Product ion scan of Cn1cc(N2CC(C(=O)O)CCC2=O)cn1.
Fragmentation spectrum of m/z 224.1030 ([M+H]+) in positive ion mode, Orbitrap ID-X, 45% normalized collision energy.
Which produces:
[42.034, 6] C2H4N+ | [55.018, 4] C3H3O+ | [69.045, 3] C3H5N2+ | [83.060, 7] C4H7N2+ | [94.065, 8] | [109.076, 3] | [110.071, 100] C5H8N3+ | [162.066, 3] C8H8N3O+
